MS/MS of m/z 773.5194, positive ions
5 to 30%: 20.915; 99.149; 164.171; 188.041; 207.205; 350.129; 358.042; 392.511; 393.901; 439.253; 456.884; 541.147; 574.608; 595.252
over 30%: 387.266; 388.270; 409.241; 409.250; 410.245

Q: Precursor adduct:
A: [2M+H]+
Q: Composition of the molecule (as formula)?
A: C23H34N2O3
Q: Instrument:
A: Bruker timsTOF Pro 2
Q: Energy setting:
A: 20 eV
Q: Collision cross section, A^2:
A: 279.7
